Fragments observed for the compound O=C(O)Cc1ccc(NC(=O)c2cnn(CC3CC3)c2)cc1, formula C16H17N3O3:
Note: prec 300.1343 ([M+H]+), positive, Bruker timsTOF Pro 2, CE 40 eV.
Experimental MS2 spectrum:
**s [>30%]** 95.024 [C4H3N2O+], 149.071 [C8H9N2O+]
**m [5-30%]** 106.065 [C7H8N+]
**w [<5%]** 246.087 [C12H12N3O3+]
CCS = 168.7
